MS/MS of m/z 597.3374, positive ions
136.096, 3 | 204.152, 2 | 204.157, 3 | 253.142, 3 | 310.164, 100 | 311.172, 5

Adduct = [2M+Na]+
Formula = C15H21N5O
Smiles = Cc1cnc(CN2CCCC(c3nnc(C)o3)C2C)nc1
Instrument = Bruker timsTOF Pro 2
Collision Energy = 60 eV
Ccs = 229.3
